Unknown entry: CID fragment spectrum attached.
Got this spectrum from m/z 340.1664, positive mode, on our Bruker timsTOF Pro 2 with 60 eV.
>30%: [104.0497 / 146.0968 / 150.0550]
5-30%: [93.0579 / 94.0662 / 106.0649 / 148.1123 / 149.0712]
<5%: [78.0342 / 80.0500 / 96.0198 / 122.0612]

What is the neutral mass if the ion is [M+H]+? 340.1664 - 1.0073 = 339.1591 Da.
Only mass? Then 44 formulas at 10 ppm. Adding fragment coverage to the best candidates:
C12H21N9OS +0.4 ppm, 100%
C16H22FN3O4 -0.9 ppm, 100%
C19H21N3O3 +2.5 ppm, 100%
Result: C19H21N3O3 (+2.5 ppm, RDBE 11). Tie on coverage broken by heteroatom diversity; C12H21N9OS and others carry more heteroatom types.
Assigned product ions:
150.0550 C8H8NO2+, loss of C11H14N2O
146.0968 C10H12N+, loss of C9H10N2O3
106.0649 C7H8N+, loss of C12H14N2O3
104.0497 C7H6N+, loss of C12H16N2O3
93.0579 C6H7N+, loss of C13H15N2O3
Conclusion: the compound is O=C(NC(Cc1ccncc1)C(=O)O)c1cccc(N2CCCC2)c1, formula C19H21N3O3.
